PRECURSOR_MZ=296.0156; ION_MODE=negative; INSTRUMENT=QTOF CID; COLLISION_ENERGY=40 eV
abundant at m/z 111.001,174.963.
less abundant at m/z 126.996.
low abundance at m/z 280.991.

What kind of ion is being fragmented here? [M-H]-
Computed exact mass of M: 297.0226
Which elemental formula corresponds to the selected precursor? C13H11ClNO3S-
What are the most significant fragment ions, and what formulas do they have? 174.963 C6H4ClO2S-, 111.001 C6H4Cl-
m/z 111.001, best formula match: C6H4Cl-
Neutral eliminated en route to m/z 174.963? C7H7NO
Composition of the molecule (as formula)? C13H12ClNO3S
Rings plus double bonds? 8
Substructures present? methoxy, aniline nitrogen, sulfonamide, benzene ring, aryl chloride
Assigned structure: COc1ccc(NS(=O)(=O)c2ccc(Cl)cc2)cc1
